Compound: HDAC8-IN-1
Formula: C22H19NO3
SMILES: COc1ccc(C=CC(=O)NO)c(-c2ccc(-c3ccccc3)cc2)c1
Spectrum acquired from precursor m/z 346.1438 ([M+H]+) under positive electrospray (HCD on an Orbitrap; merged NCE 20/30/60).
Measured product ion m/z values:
mass | Height (%)
313.123 | 100
271.112 | 59
228.094 | 26
256.089 | 24
252.094 | 24
241.102 | 23
346.144 | 18
176.071 | 16
285.128 | 15
270.105 | 13
253.102 | 13
328.134 | 12
242.109 | 9
254.109 | 8
269.121 | 6
300.139 | 6
